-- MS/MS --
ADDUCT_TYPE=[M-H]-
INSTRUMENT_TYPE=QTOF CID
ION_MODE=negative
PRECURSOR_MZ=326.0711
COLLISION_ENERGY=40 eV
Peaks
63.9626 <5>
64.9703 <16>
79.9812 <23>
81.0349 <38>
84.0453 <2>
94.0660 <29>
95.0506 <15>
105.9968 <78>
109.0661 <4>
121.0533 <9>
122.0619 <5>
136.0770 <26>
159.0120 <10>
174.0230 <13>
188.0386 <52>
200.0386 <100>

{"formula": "C14H17NO6S", "smiles": "Cc1oc(C)c(S(=O)(=O)NC(C)Cc2ccco2)c1C(=O)O"}
